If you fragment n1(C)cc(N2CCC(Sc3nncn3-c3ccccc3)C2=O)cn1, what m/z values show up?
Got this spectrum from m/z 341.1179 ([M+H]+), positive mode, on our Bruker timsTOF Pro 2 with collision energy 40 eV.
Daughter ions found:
196.055	100
146.072	97
110.072	83
178.044	68
164.083	44
119.061	14
136.088	13
108.056	12
Collision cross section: 181.4
